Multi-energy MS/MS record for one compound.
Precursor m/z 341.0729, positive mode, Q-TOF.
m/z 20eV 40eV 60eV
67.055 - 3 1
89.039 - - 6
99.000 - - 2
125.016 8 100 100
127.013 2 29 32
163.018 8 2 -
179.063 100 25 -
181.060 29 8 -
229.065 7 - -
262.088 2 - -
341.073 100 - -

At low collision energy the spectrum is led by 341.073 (C15H18ClN2O3S+); at high energy, 125.016 (C7H6Cl+) takes over.
Question: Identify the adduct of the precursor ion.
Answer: [M+H]+
Question: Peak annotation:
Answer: 179.063 C11H12Cl+; 125.016 C7H6Cl+
Question: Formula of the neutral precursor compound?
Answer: C15H17ClN2O3S
Question: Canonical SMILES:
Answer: CS(=O)(=O)Cc1noc(C2(c3ccc(Cl)cc3)CCCC2)n1
